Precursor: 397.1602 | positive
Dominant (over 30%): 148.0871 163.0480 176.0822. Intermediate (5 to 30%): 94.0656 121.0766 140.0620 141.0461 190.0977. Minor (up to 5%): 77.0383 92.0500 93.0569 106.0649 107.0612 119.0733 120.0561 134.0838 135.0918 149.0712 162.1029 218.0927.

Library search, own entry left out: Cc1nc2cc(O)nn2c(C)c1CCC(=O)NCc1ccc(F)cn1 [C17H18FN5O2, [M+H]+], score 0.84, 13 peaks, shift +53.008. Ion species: [M+H]+. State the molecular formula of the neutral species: C17H19F3N6O2. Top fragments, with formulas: 190.0977 C10H12N3O+, 176.0822 C9H10N3O+, 163.0480 C6H6F3N2+, 162.1029 C9H12N3+, 149.0712 C8H9N2O+, 148.0871 C8H10N3+, 140.0620 C6H7FN3+. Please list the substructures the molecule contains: amide, pyrazole, pyrimidine, trifluoromethyl. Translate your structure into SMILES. n1(C)ncc(C(F)(F)F)c1CNC(=O)CCc1c(C)nc2cc(O)nn2c1C. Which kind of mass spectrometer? Bruker timsTOF Pro 2. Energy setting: 60 eV. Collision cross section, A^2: 174.6.
